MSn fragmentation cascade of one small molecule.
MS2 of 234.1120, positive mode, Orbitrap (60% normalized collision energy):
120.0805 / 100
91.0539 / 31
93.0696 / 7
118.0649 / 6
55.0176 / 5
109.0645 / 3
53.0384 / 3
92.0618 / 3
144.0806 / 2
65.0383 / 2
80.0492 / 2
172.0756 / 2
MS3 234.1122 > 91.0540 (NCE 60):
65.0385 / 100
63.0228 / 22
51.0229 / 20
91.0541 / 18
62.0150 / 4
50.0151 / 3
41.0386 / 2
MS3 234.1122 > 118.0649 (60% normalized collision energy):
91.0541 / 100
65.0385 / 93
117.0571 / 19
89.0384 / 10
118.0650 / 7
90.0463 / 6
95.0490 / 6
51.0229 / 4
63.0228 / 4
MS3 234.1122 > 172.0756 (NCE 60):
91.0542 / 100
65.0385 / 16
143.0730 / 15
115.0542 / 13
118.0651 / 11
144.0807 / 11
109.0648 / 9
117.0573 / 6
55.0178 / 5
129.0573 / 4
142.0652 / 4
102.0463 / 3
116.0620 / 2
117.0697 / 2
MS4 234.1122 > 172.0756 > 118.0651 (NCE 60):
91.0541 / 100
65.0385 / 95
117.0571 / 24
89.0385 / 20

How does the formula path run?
C13H16NO3+ -(C6H9NO3)-> C7H7+
C13H16NO3+ -(C5H8O3)-> C8H8N+
C13H16NO3+ -(C2H6O2)-> C11H10NO+ -(C3H2O)-> C8H8N+
{"adduct": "[M+H]+", "formula": "C13H15NO3", "smiles": "Cc1ccccc1N1CC(C(=O)O)CCC1=O", "name": "1-(2-methylphenyl)-6-oxopiperidine-3-carboxylic acid"}
